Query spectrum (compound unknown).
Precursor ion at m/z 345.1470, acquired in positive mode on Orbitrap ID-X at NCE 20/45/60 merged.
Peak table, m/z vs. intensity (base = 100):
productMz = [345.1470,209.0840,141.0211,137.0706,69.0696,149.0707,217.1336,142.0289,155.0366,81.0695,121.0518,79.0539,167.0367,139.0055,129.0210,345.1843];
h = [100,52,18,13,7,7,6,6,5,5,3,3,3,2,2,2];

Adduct [M+H]+ -> M = 345.1470 - 1.0073 = 344.1397 Da
Of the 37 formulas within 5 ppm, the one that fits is C18H21ClN4O (-1.9 ppm, RDBE 10).
Peak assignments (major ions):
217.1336 C13H17N2O+, loss of C5H5ClN2
209.0840 C11H14ClN2+, loss of C7H8N2O
149.0707 C8H9N2O+, loss of C10H13ClN2
142.0289 C9H4NO+, loss of C9H18ClN3
141.0211 C6H6ClN2+, loss of C12H16N2O
137.0706 C7H9N2O+, loss of C11H13ClN2
69.0696 C5H9+, loss of C13H13ClN4O
Hence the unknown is O=c1ccc(C2CC2)nn1CC1CCN(c2ccncc2Cl)CC1, corresponding to C18H21ClN4O.
